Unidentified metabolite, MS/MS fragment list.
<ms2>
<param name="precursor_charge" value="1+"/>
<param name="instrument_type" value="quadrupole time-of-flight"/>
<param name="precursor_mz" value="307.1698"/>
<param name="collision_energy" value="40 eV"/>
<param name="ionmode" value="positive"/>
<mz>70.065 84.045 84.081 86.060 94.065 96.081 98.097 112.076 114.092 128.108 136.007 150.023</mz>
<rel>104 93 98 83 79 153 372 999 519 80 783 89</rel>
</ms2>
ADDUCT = [M+H]+
FORMULA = C13H26N2O4S
SMILES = CC1CN(S(=O)(=O)N2CCOC(C(C)C)C2)CC(C)O1
